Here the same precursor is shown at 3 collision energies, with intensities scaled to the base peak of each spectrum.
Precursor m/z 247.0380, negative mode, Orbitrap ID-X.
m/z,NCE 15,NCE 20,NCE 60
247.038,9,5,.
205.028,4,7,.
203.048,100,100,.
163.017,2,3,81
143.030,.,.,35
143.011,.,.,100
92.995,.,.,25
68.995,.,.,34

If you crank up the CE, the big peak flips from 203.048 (C10H7F4-) to 143.011 (C7H2F3-).
- Adduct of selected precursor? [M-H]-
- Write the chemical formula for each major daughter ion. 203.048 C10H7F4-; 163.017 C7H3F4-; 143.030 C10H4F-; 143.011 C7H2F3-; 68.995 CF3-
- What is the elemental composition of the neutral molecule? C11H8F4O2
- In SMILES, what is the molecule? O=C(O)C1(c2cc(F)cc(C(F)(F)F)c2)CC1
